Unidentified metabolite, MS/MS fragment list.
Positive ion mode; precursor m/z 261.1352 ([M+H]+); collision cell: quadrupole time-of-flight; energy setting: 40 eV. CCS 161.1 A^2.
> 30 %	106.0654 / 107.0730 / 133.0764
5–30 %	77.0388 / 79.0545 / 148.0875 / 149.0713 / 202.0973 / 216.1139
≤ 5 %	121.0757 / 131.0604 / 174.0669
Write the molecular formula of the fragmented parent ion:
C13H17N4O2+
Provide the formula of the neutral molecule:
C13H16N4O2
Anyone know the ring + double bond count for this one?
8
Report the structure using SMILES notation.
Cc1ccc(Cc2noc(C(C)(C)C(N)=O)n2)cn1
